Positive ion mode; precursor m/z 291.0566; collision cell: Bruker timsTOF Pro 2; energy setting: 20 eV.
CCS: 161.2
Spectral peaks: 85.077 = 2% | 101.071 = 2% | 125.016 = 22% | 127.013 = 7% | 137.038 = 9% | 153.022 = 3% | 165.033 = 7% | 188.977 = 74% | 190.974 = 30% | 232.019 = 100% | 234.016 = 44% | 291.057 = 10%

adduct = [M+H]+
formula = C11H15ClN2O3S
rdbe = 5
name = N-methyl-2-(N-methyl-4-chloro-2-methylbenzenesulfonamido)acetamide
smiles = CNC(=O)CN(C)S(=O)(=O)c1ccc(Cl)cc1C
